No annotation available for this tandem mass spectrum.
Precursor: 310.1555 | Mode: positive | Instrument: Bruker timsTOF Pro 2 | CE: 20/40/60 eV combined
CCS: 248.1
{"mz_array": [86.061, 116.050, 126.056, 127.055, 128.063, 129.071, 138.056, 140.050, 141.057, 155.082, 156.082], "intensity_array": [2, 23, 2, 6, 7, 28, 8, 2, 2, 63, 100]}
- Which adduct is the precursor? [M+H]+
- Enter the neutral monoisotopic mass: 309.1477
- Precursor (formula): C18H20N3O2+
- Which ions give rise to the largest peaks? 156.082 C11H10N+; 155.082 C7H11N2O2+; 138.056 C7H8NO2+; 129.071 C10H9+; 128.063 C10H8+; 127.055 C10H7+; 116.050 C8H6N+
- Which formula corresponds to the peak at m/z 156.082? C11H10N+
- Loss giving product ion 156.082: C7H10N2O2
- Top-ranked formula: C18H19N3O2
- What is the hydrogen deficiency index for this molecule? 11
- Moieties: secondary amine; nitrile; benzene ring
- Molecule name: 5-[({4H,6H,7H-pyrano[3,4-d][1,2]oxazol-3-yl}methyl)amino]-5,6,7,8-tetrahydronaphthalene-2-carbonitrile
- Candidate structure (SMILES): N#Cc1ccc2c(c1)CCCC2NCc1noc2c1COCC2
